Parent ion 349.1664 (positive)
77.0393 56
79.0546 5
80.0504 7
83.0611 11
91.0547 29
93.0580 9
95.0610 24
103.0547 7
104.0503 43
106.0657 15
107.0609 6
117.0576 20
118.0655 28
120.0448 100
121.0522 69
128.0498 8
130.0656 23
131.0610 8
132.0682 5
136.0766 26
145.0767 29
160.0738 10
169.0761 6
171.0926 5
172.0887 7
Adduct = [M+H]+
Formula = C20H20N4O2
Fragments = 145.0767 C9H9N2+; 136.0766 C8H10NO+; 130.0656 C9H8N+; 120.0448 C7H6NO+; 118.0655 C8H8N+; 104.0503 C7H6N+; 91.0547 C7H7+; 77.0393 C6H5+
Diagnostic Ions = 77.0393 = phenyl
Groups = lactam, methoxy, benzene ring, pyrazole
Smiles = COc1ccccc1N1CCC(Nc2cnn(-c3ccccc3)c2)C1=O
Name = 1-(2-methoxyphenyl)-3-[(1-phenyl-1H-pyrazol-4-yl)amino]pyrrolidin-2-one
Instrument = Bruker timsTOF Pro 2
Collision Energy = 60 eV
Ccs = 190.5
